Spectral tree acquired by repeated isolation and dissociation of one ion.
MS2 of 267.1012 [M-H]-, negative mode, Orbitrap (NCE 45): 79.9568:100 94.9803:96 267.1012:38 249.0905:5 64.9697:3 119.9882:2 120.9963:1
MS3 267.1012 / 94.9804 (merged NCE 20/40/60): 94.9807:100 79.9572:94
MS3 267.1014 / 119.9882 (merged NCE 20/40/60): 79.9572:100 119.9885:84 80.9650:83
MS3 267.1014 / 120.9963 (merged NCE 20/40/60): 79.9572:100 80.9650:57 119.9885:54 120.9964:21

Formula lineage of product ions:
C9H19N2O5S-, minus C8H16N2O2 gives CH3O3S-
C9H19N2O5S-, minus C6H15N2O2 gives C3H4O3S-
C9H19N2O5S-, minus C6H14N2O2 gives C3H5O3S-
Q: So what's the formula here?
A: C9H20N2O5S
Q: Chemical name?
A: HEPPSO
Q: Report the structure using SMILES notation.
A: O=S(=O)(O)CC(O)CN1CCN(CCO)CC1
